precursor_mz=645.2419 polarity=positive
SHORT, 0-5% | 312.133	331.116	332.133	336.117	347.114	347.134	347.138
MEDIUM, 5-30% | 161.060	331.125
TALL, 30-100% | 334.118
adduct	[2M+Na]+
formula	C17H17N3O3
rdbe	11
groups	amide, nitrile, benzene ring, pyrrolidine
smiles	Cc1cc(C2CCCN2C(=O)COc2cccc(C#N)c2)on1
instrument	Bruker timsTOF Pro 2
collision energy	20 eV
ccs	236.9
